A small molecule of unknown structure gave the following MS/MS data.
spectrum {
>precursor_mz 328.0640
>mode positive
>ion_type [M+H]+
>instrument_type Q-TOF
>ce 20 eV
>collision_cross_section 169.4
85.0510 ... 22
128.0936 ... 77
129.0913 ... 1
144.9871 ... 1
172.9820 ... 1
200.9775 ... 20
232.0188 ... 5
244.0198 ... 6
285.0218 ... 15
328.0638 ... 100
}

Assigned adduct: [M+H]+. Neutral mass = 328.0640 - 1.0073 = 327.0567 Da.
We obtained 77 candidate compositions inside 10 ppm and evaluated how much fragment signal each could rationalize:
C8H15FN5O4PS +0.3 ppm, 100%
C10H13N7O2S2 -1.5 ppm, 100%
C12H14ClN5O2S +3.2 ppm, 100%
C11H14N5O3PS +3.8 ppm, 100%
Fragments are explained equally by C12H14ClN5O2S and C10H13N7O2S2; identified formula C12H14ClN5O2S (+3.2 ppm, RDBE 8).
Fragment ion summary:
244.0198 C10H11ClNO2S+, loss of C2H4N4
232.0188 C9H11ClNO2S+, loss of C3H4N4
200.9775 C8H6ClO2S+, loss of C4H9N5
128.0936 C4H10N5+, loss of C8H5ClO2S
85.0510 C2H5N4+, loss of C10H10ClNO2S
Hence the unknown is CN(Cc1nnn(C)n1)C1CS(=O)(=O)c2ccc(Cl)cc21, corresponding to C12H14ClN5O2S.
